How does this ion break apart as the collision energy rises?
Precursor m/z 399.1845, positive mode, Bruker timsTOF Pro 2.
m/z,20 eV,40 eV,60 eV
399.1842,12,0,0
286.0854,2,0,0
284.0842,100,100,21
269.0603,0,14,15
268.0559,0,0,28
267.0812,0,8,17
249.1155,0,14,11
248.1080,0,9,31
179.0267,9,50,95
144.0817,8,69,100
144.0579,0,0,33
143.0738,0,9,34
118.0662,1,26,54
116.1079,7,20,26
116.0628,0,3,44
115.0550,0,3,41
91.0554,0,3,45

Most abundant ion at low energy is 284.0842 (C17H15ClNO+); at high energy it is 144.0817 (C10H10N+).
adduct: [M+H]+
formula: C23H27ClN2O2
smiles: OCC1CCN(Cc2ccccc2NCC2=Cc3cc(Cl)ccc3OC2)CC1
name: {1-[(2-{[(6-chloro-2H-chromen-3-yl)methyl]amino}phenyl)methyl]piperidin-4-yl}methanol
